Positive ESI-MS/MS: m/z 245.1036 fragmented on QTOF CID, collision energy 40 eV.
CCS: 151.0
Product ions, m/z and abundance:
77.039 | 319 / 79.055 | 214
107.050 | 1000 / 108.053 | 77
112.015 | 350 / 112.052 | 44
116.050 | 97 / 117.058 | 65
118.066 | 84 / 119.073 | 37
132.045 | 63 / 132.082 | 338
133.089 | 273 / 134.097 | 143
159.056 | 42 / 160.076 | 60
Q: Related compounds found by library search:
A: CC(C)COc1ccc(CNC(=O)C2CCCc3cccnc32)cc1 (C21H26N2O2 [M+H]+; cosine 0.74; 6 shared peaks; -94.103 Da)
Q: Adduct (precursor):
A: [M+H]+
Q: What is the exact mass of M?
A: 244.0960
Q: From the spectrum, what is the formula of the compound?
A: C12H12N4O2
Q: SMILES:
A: Cc1cccc2c1CCN2C(=O)c1nc(=O)[nH][nH]1
Q: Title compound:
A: 5-(4-methyl-2,3-dihydro-1H-indole-1-carbonyl)-2,3-dihydro-1H-1,2,4-triazol-3-one
